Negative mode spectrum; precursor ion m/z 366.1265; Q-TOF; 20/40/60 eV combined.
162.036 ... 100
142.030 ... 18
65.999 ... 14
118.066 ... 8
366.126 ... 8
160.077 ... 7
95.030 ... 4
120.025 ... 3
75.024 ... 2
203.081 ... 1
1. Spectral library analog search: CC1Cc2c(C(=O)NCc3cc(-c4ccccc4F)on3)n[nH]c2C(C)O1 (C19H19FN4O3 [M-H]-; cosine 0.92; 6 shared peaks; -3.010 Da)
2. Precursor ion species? [M-H]-
3. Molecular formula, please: C20H18FN3O3
4. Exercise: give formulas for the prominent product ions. 162.036 C9H5FNO-; 142.030 C9H4NO-; 65.999 C3NO-
5. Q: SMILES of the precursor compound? CC(=O)Nc1cccc(C(C)NC(=O)c2cc(-c3ccccc3F)on2)c1
